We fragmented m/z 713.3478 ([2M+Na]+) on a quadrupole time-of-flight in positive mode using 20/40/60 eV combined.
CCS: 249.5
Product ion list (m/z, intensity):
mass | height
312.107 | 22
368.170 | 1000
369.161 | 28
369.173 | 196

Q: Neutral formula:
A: C17H23N5O3
Q: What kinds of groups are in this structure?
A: amide, pyridine, morpholine
Q: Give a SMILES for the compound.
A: Cc1n[nH]c(C2CN(C(=O)c3cccnc3OCC(C)C)CCO2)n1
